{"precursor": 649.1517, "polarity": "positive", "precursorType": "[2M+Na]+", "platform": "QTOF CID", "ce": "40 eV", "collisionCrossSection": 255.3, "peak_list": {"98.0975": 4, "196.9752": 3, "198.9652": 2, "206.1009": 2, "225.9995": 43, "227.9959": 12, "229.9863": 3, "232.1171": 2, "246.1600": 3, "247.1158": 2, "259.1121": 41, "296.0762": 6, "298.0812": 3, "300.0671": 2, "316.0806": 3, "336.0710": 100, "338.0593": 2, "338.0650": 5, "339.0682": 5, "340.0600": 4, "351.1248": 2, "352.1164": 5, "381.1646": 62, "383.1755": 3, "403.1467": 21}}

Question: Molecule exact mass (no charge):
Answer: 313.0806
Question: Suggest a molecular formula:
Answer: C14H19NO3S2
Question: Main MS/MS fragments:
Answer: 336.0710 C14H19NNaO3S2+; 296.0762 C14H18NO2S2+; 225.9995 C9H8NO2S2+; 98.0975 C6H12N+
Question: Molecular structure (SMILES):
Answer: CC(C)C(C)(O)CNS(=O)(=O)c1cc2ccccc2s1
